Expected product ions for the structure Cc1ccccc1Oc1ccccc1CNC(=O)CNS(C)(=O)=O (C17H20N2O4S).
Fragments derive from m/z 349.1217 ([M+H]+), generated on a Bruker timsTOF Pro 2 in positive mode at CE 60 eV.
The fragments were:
91.0536; 33 [C7H7+]
141.0692; 33
153.0701; 70 [C12H9+]
154.0781; 100 [C12H10+]
178.0769; 29
179.0842; 24
181.0659; 66 [C13H9O+]
182.0710; 39
CCS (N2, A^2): 258.0
